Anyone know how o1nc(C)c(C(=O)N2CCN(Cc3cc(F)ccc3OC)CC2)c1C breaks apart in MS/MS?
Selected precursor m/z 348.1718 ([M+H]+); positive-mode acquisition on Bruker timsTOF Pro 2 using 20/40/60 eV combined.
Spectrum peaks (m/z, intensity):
peak|M/Z|relative abundance
1|83.0294|131
2|91.0545|23
3|109.0451|904
4|111.0605|100
5|139.0559|999
6|348.1730|301
CCS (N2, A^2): 186.0
